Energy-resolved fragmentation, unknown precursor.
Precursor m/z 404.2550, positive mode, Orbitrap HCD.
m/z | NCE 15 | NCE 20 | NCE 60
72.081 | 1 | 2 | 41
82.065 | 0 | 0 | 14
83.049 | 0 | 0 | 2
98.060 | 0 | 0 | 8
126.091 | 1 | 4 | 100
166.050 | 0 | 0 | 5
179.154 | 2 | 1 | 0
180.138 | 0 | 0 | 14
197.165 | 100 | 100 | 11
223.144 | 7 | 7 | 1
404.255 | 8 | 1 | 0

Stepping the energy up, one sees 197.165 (C11H21N2O+) lose its lead to 126.091 (C7H12NO+).
1. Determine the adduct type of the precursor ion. [M+H]+
2. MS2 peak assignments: 197.165 C11H21N2O+; 180.138 C11H18NO+; 126.091 C7H12NO+; 82.065 C5H8N+; 72.081 C4H10N+
3. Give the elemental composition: C22H33N3O4
4. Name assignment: PROPAN-2-YL 2,4-DIMETHYL-5-{4-[2-OXO-2-(PYRROLIDIN-1-YL)ETHYL]PIPERIDINE-1-CARBONYL}-1H-PYRROLE-3-CARBOXYLATE
5. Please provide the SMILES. Cc1[nH]c(C(=O)N2CCC(CC(=O)N3CCCC3)CC2)c(C)c1C(=O)OC(C)C
